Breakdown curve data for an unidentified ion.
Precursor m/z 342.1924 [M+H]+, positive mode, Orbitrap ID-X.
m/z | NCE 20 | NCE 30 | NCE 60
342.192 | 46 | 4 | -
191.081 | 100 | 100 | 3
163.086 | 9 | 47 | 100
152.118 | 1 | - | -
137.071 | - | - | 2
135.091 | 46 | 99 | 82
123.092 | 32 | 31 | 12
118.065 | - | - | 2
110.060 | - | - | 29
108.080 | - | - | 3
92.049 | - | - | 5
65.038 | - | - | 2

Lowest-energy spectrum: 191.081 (C10H11N2O2+) on top. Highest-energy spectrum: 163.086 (C9H11N2O+) on top.
Elemental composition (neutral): C18H23N5O2. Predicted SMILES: CC(C(=O)NCc1cccnc1N(C)C)n1nc2c(cc1=O)CCC2.
